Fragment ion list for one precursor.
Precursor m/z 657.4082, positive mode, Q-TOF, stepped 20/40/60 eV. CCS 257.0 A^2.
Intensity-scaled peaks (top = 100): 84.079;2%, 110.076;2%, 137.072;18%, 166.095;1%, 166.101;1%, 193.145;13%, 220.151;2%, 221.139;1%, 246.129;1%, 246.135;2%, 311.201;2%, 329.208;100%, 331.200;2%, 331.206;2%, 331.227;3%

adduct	[2M+H]+
precursor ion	C34H49N12O2+
fragments	329.208 C17H25N6O+; 193.145 C10H17N4+; 137.072 C7H9N2O+
formula	C17H24N6O
rdbe	9
smiles	CCCc1cc(C(=O)N2CCC(Nc3ccc(C)nn3)CC2)[nH]n1
